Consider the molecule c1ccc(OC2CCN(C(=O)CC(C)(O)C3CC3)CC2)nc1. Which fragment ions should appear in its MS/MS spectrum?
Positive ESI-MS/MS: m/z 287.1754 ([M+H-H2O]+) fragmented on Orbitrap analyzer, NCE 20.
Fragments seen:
{192.1381, 100} / {109.0646, 69} / {287.1758, 30} / {84.0806, 26} / {204.1019, 26} / {150.0912, 19} / {110.0598, 19} / {81.0697, 13} / {96.0442, 13} / {82.0650, 8} / {176.1070, 5} / {122.0963, 4} / {67.0541, 3} / {138.0911, 3} / {121.0646, 2} / {164.1436, 2}
